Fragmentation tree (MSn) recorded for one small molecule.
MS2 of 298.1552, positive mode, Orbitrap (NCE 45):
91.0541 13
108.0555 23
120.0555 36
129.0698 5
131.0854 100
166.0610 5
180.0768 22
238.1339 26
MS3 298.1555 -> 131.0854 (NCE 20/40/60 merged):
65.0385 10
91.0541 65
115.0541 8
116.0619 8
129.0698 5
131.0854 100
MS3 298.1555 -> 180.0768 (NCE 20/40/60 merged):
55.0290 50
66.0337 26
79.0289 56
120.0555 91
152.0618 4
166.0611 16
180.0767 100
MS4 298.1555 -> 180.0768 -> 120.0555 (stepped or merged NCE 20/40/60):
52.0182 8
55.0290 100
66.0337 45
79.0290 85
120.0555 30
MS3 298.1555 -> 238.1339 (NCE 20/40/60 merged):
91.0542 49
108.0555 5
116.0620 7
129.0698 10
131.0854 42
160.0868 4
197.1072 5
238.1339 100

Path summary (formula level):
C17H20N3O2+ -(C7H9N3O2)-> C10H11+
C17H20N3O2+ -(C9H10)-> C8H10N3O2+ -(C2H4O2)-> C6H6N3+
C17H20N3O2+ -(C2H4O2)-> C15H16N3+
{"adduct": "[M+H]+", "formula": "C17H19N3O2", "smiles": "COC(=O)c1cc(C)nc(N2CCC(c3ccccc3)C2)n1"}
